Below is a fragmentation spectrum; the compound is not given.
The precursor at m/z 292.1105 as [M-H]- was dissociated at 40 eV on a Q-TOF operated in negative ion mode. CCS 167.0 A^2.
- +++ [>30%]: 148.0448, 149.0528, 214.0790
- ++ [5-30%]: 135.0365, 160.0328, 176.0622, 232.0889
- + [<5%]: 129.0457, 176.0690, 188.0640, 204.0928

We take [M-H]-, so the intact neutral weighs 292.1105 + 1.0073 = 293.1178 Da.
Formula: C14H16FN3O3, +0.7 ppm, RDBE 8 (one of 28 candidates at 10 ppm).
The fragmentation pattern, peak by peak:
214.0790 C12H9FN3-, loss of C2H6O3
176.0622 C9H7FN3-, loss of C5H8O3
149.0528 C8H6FN2-, loss of C6H9NO3
148.0448 C8H5FN2-, loss of C6H10NO3
135.0365 C7H4FN2-, loss of C7H11NO3
Matched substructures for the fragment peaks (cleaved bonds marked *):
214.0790 *C1CC(*)N(Cc2nc3c(F)cccc3[nH]2)C1
176.0622 *CN(*)Cc1nc2c(F)cccc2[nH]1
149.0528 *Cc1nc2c(F)cccc2[nH]1
148.0448 *Cc1nc2c(F)cccc2[nH]1
The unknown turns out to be methyl 1-[(4-fluoro-1H-1,3-benzodiazol-2-yl)methyl]-4-hydroxypyrrolidine-2-carboxylate; its formula is C14H16FN3O3 and its SMILES is c1(F)cccc2[nH]c(CN3CC(O)CC3C(=O)OC)nc12.
